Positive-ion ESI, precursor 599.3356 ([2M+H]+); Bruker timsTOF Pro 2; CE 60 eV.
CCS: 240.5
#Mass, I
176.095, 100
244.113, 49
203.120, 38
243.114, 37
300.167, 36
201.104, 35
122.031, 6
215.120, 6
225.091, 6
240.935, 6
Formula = C17H21N3O2
Fragments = 243.114 C14H15N2O2+; 203.120 C12H15N2O+; 201.104 C12H13N2O+
Smiles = O=C1CCCc2cc(NC3CCN(C4CC4)C3=O)ccc2N1
